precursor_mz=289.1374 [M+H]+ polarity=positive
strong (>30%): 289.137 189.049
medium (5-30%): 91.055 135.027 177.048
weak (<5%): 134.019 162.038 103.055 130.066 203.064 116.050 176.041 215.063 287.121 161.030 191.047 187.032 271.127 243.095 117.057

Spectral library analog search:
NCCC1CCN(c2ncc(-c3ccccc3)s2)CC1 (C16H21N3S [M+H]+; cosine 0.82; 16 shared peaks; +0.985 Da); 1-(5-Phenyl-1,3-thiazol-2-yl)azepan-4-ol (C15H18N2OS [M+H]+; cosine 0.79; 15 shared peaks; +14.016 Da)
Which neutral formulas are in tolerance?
C16H20N2OS (+1.7 ppm), C15H22ClFO2 (+3.1 ppm), C15H25ClOS (-4.7 ppm), C9H17FN8S (+7.1 ppm); 29 CHNOPSFCl formulas within 10 ppm
Molecular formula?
C16H20N2OS
Which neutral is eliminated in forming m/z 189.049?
C6H12O
Q: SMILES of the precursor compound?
C(O)CC1CCN(c2ncc(-c3ccccc3)s2)CC1
Instrument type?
Bruker timsTOF Pro 2
Energy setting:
stepped 20/40/60 eV
CCS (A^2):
171.2
